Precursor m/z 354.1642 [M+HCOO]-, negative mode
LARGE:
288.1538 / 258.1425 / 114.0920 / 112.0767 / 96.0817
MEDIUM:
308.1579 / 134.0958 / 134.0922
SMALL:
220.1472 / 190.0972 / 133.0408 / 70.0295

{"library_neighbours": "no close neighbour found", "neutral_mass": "309.1664", "candidate_formulas": "C18H25ClFN (+0.1 ppm), C13H22F3N3O2 (-1.3 ppm), C9H24N7O3P (-5.9 ppm), C11H21F6N3 (+6.6 ppm), C11H24FN5O2S (+8.2 ppm); 19 CHNOPSFCl formulas within 10 ppm", "formula": "C13H22F3N3O2", "groups": "alcohol; tertiary amine; urea; pyrrolidine; trifluoromethyl", "smiles": "CC1CCN(C(=O)NC2CCN(CC(F)(F)F)C2)C1CO", "instrument": "Bruker timsTOF Pro 2", "collision_energy": "40 eV", "ccs": "178.4"}
